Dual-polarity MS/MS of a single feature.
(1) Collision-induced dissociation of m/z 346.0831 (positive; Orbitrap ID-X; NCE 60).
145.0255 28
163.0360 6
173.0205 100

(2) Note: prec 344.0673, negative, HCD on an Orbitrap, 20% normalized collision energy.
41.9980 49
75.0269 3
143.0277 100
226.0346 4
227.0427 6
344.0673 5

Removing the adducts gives 345.0758 from 346.0831 as [M+H]+, 345.0746 from 344.0673 as [M-H]-.
1. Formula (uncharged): C14H14F3N3O2S
2. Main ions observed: from the [M-H]- precursor, 75.0269 C3H7S-; 41.9980 CNO-
3. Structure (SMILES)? c1ccc(C(=O)NCc2nnc(SCCC)o2)cc1C(F)(F)F
